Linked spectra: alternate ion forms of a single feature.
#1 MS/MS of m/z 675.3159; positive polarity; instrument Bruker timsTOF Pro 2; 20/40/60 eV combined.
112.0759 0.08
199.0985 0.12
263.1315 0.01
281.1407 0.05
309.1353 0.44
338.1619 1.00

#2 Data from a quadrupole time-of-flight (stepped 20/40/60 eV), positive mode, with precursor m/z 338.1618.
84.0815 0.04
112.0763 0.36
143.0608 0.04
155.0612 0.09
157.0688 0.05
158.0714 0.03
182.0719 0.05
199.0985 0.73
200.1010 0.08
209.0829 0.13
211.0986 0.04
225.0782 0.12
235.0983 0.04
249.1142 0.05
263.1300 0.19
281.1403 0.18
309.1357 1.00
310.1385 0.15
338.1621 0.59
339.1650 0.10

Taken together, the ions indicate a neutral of 337.1543 from 675.3159 as [2M+H]+; 337.1545 from 338.1618 as [M+H]+.
formula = C18H19N5O2
fragments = from the [M+H]+ precursor, 309.1357 C17H17N4O2+, 281.1403 C16H17N4O+, 263.1300 C16H15N4+, 199.0985 C11H11N4+, 112.0763 C6H10NO+
smiles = Cc1cc(NC(=O)C2(C)CCC(=O)NC2)nn1-c1cccc(C#N)c1
